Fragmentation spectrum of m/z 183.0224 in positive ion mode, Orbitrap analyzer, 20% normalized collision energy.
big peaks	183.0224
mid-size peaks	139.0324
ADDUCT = [M+H]+
FORMULA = C7H6N2O2S
FRAGMENTS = 139.0324 C6H7N2S+
SMILES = Cc1csc2ncc(C(=O)O)n12
